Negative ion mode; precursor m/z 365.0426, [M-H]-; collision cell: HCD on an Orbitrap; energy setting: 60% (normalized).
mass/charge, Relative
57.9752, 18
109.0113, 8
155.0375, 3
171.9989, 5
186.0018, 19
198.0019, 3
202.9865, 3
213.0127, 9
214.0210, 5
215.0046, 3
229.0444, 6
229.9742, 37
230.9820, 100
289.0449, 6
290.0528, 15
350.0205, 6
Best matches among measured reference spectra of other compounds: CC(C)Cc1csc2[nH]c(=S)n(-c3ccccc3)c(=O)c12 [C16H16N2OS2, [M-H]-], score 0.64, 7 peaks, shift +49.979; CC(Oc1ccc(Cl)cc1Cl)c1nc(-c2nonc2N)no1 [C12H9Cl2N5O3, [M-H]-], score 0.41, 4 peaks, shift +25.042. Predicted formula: C19H14N2O2S2. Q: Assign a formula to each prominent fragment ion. 350.0205 C18H10N2O2S2-. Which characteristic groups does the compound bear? methoxy; benzene ring; thiophene; pyrimidine. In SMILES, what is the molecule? COc1ccc(-c2csc3[nH]c(=S)n(-c4ccccc4)c(=O)c23)cc1.
